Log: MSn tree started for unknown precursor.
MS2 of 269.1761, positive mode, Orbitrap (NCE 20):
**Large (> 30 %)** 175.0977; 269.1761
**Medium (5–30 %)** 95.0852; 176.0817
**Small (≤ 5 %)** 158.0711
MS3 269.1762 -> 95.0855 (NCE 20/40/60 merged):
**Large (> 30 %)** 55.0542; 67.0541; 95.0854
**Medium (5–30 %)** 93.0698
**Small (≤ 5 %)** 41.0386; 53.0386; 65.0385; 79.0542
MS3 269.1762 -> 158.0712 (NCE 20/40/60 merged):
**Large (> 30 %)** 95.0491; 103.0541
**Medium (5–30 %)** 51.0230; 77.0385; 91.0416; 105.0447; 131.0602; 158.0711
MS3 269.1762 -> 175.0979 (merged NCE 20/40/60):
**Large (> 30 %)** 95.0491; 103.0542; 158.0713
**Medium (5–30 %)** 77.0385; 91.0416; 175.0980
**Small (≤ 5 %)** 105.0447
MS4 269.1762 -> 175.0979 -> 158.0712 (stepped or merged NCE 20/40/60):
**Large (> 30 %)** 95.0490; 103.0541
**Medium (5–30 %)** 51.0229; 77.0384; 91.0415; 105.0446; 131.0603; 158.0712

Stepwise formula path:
C16H21N4+ -(C9H10N4)-> C7H11+
C16H21N4+ -(C7H13N)-> C9H8N3+
C16H21N4+ -(C7H10)-> C9H11N4+ -(H3N)-> C9H8N3+
1. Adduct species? [M+H]+
2. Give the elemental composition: C16H20N4
3. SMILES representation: c1ccc(-n2cnc(CNC3CC4CCC3C4)n2)cc1
